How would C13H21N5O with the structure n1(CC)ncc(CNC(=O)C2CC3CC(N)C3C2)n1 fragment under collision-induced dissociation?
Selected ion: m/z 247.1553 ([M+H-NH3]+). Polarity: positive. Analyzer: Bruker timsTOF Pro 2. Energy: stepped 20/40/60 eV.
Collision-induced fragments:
77.0394(41);82.0402(19);91.0545(41);93.0703(57);110.0719(100);121.0654(12);127.0985(31);202.1348(2);247.1561(87)
Ion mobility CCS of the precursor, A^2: 158.9
